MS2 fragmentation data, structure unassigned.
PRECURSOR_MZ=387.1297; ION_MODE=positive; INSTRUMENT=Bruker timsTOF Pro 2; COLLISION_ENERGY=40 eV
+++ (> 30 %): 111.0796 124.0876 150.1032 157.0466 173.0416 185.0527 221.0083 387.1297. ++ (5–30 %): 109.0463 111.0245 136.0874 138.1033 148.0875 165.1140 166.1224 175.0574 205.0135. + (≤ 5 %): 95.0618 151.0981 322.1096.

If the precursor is [M+H]+, then M = 387.1297 - 1.0073 = 386.1224 Da.
143 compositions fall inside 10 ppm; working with C16H20F2N4O3S (0.0 ppm; RDBE 8).
Fragment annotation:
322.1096 C14H18N4O3S+, loss of C2H3F2
221.0083 C8H7F2O3S+, loss of C8H14N4
205.0135 C8H7F2O2S+, loss of C8H14N4O
165.1140 C8H13N4+, loss of C8H8F2O3S
157.0466 C8H7F2O+, loss of C8H14N4O2S
151.0981 C7H11N4+, loss of C9H10F2O3S
136.0874 C7H10N3+, loss of C9H11F2NO3S
Hit: 4-(2,2-difluoroethoxy)-N-{2-ethyl-5H,6H,7H,8H-[1,2,4]triazolo[1,5-a]pyridin-6-yl}benzene-1-sulfonamide, C16H20F2N4O3S, CCc1nc2n(n1)CC(NS(=O)(=O)c1ccc(OCC(F)F)cc1)CC2
